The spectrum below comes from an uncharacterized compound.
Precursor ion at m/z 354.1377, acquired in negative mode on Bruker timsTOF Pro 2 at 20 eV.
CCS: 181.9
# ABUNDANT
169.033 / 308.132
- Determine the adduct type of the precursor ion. [M+HCOO]-
- What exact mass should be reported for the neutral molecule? 309.1399
- Which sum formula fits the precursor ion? C17H24NO5S-
- Which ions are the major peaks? 308.132 C16H22NO3S-; 169.033 C8H9O2S-
- Identify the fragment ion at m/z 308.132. C16H22NO3S-
- Neutral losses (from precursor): CH2O2 (formic acid from the adduct) to 308.132
- Formula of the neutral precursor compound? C16H23NO3S
- What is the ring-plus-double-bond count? 6
- Groups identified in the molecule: amide; sulfone; benzene ring
- 2D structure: Cc1ccc(S(=O)(=O)CCC(=O)NC2CCCC2)c(C)c1
